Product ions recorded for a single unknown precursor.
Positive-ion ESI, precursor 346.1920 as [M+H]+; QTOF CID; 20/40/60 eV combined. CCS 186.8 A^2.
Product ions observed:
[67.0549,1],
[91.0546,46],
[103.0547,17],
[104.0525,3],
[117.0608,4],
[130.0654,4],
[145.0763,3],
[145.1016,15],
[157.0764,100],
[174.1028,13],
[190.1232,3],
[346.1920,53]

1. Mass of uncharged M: 345.1841
2. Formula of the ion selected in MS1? C22H24N3O+
3. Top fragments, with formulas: 174.1028 C10H12N3+, 157.0764 C10H9N2+, 145.1016 C11H13+, 103.0547 C8H7+, 91.0546 C7H7+
4. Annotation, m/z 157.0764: C10H9N2+
5. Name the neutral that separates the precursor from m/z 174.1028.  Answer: C12H12O
6. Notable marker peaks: 91.0546 = benzyl/tropylium
7. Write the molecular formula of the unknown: C22H23N3O
8. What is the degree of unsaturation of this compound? 13
9. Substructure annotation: amide; benzene ring; imidazole
10. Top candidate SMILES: O=C(NCc1ncc(-c2ccccc2)[nH]1)C1CCCC1c1ccccc1
